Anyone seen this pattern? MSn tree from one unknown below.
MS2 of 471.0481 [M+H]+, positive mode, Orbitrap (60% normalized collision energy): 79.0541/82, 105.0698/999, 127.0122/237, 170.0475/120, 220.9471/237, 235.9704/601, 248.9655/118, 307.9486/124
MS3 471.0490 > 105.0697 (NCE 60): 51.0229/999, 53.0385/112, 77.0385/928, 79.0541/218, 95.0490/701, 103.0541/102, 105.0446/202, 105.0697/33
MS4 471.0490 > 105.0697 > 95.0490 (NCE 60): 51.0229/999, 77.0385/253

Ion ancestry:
C21H20BrN4O2S+ -(C13H11BrN4O2S)-> C8H9+
formula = C21H19BrN4O2S
smiles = CC(NC(=O)CSc1nnc(-c2cc3cc(Br)ccc3o2)n1C)c1ccccc1
